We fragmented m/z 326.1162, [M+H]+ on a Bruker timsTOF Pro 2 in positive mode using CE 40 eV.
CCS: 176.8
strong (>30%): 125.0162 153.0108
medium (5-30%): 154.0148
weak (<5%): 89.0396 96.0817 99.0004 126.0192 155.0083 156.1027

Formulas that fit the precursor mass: C15H12FN7O (+0.6 ppm), C16H20ClNO4 (+2.6 ppm), C11H20ClF4NO3 (+6.6 ppm), C11H17F6NO3 (-7.2 ppm); 54 CHNOPSFCl formulas within 10 ppm. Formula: C16H20ClNO4. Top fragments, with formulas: 153.0108 C8H6ClO+, 125.0162 C7H6Cl+, 96.0817 C6H10N+. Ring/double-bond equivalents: 7. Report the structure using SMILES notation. COCC1(C(=O)O)CCN(C(=O)c2ccc(C)c(Cl)c2)CC1. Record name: 1-(3-chloro-4-methylbenzoyl)-4-(methoxymethyl)piperidine-4-carboxylic acid.
